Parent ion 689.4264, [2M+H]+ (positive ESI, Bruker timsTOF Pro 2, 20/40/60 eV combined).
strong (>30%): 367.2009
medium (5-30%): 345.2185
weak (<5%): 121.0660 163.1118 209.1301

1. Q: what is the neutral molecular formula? C20H28N2O3
2. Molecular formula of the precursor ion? C40H57N4O6+
3. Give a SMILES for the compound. c1cc(OC(C)C)ccc1C(C)NC(=O)N1CC2C3CCC(O3)C2C1
